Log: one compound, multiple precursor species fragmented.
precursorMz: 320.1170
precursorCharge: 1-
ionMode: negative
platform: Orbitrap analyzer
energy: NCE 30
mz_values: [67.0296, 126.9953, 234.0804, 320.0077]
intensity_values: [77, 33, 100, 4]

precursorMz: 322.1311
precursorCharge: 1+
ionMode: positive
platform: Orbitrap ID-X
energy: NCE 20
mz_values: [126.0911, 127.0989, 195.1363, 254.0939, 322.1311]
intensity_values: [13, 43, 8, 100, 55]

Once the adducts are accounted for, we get 321.1243 from 320.1170 as [M-H]-, 321.1238 from 322.1311 as [M+H]+.
1. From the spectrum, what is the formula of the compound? C16H20ClN3O2
2. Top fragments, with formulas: from the [M-H]- precursor, 126.9953 C6H4ClO-; 67.0296 C3H3N2-
3. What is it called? 2-(4-chlorophenoxy)-N-[3-(1H-imidazol-1-yl)propyl]-2-methylpropanamide
4. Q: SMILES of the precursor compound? CC(C)(Oc1ccc(Cl)cc1)C(=O)NCCCn1ccnc1
